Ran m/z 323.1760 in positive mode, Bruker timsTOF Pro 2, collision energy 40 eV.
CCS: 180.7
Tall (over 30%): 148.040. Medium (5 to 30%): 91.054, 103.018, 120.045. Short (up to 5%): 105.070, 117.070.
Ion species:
[M+H]+
Based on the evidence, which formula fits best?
C20H22N2O2
What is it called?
4-(3-methyl-3-phenylpiperidine-1-carbonyl)benzamide
Elucidated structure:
CC1(c2ccccc2)CCCN(C(=O)c2ccc(C(N)=O)cc2)C1
